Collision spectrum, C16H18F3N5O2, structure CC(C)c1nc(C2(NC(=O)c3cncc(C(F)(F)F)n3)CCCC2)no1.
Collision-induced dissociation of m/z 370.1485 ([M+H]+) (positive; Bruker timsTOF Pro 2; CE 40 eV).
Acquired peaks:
M/Z	relative abundance	annotation
82.0659	49	C5H8N+
109.0771	1000
145.0216	94
147.0174	812	C5H2F3N2+
174.0283	96	C6H3F3N3+
175.0124	591	C6H2F3N2O+
179.1189	827
192.0393	578	C6H5F3N3O+
193.0225	67
230.0908	195	C10H11F3N3+
240.0750	379	C11H9F3N3+
258.0856	220	C11H11F3N3O+
